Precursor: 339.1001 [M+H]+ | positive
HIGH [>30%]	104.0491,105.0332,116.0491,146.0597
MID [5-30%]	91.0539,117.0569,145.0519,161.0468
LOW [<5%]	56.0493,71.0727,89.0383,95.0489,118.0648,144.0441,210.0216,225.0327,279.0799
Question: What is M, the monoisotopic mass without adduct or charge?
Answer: 338.0936
Question: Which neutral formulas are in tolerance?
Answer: C11H22F3O4PS (-0.1 ppm), C13H20FO7P (-0.7 ppm), C9H16F5N4O2P (-0.8 ppm), C18H15ClN4O (-1.8 ppm), C15H18N2O5S (-2.4 ppm); 48 CHNOPSFCl formulas within 5 ppm
Question: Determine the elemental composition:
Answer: C15H18N2O5S
Question: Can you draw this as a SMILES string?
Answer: O(C)C(=O)C(NS(=O)(=O)c1cnc(-c2ccccc2)o1)C(C)C
Question: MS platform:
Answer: Orbitrap ID-X
Question: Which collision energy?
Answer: NCE 60
